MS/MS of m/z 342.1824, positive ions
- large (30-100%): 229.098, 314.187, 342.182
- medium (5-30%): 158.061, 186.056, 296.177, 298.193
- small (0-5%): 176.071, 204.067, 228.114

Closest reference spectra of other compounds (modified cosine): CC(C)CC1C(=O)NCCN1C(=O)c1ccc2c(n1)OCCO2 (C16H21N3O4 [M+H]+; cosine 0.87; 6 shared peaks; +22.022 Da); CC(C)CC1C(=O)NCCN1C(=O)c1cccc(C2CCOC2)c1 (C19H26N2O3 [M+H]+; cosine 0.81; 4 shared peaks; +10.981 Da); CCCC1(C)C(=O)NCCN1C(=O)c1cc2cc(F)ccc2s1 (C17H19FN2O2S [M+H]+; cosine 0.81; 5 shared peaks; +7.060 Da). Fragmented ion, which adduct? [M+H]+. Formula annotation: C19H23N3O3. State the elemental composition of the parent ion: C19H24N3O3+. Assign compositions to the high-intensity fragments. 314.187 C18H24N3O2+, 296.177 C18H22N3O+, 229.098 C13H13N2O2+, 186.056 C11H8NO2+, 158.061 C10H8NO+. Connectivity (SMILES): COc1ccc2nc(C(=O)N3CCNC(=O)C3CC(C)C)ccc2c1. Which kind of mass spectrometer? Bruker timsTOF Pro 2. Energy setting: 20 eV. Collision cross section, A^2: 181.8.
